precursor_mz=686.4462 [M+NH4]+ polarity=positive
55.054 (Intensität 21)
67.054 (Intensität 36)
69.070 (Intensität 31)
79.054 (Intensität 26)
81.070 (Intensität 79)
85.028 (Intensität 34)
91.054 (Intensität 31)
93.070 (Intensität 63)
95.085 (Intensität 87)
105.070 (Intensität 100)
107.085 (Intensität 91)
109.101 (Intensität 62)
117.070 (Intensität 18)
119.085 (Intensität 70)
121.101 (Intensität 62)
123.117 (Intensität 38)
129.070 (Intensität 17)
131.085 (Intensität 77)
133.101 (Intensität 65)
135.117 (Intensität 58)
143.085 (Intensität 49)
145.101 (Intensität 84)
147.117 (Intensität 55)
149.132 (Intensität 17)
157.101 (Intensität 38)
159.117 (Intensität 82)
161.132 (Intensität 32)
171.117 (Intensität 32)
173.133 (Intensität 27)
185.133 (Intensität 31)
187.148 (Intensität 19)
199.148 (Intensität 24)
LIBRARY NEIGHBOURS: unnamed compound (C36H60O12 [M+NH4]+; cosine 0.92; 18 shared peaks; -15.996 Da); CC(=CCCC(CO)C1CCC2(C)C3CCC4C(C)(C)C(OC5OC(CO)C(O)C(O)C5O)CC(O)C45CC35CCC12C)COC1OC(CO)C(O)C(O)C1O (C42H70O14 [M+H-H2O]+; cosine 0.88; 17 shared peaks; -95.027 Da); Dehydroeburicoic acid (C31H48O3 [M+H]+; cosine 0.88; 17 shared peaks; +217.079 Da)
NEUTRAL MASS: 668.4136
FORMULA: C36H60O11
GROUPS: ester, alcohol, glycoside, steroid-type tetracycle
SMILES: CC(CCC(O)C(C)(C)O)C1CCC2(C)C3CCC4C(C)(C(=O)OC5OC(CO)C(O)C(O)C5O)C(O)CC(O)C45CC35CCC12C
INSTRUMENT: Orbitrap ID-X
COLLISION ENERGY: NCE 60
